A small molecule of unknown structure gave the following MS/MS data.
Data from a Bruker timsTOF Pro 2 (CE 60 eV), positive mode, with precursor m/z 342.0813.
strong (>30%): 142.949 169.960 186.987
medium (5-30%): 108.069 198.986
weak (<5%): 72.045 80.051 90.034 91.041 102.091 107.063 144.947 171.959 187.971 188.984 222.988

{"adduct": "[M+H]+", "formula": "C14H20BrN3O2", "groups": "amide, pyridine, aryl bromide", "smiles": "Cc1nc(NC(=O)CCNC(=O)C(C)(C)C)ccc1Br"}
